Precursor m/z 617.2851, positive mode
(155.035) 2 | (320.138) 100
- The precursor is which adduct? [2M+Na]+
- Formula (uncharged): C17H19N3O2
- Formula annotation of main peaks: 320.138 C17H19N3NaO2+
- Instrument: Bruker timsTOF Pro 2
- Collision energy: 40 eV
- Collision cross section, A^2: 250.2
